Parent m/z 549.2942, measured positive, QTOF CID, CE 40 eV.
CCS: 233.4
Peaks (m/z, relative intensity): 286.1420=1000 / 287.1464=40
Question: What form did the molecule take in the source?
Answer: [2M+Na]+
Question: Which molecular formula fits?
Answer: C15H21NO3
Question: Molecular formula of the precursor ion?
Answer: C30H42N2NaO6+
Question: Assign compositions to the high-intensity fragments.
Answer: 286.1420 C15H21NNaO3+
